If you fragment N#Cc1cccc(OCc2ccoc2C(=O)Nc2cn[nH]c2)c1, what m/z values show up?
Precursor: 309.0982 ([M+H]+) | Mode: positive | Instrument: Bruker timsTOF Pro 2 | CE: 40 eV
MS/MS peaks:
strong (>30%): 122.0353 134.0241 163.0510 173.0352 [C9H5N2O2+]
medium (5-30%): 94.0401 [C4H4N3+] 107.0602 109.0286 [C6H5O2+] 117.0447 118.0288 [C7H4NO+] 134.0720 [C7H8N3+] 136.0398 145.0403 161.0350 [C8H5N2O2+] 162.0662 [C8H8N3O+] 172.0507 [C9H6N3O+] 190.0611 [C9H8N3O2+]
CCS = 171.6
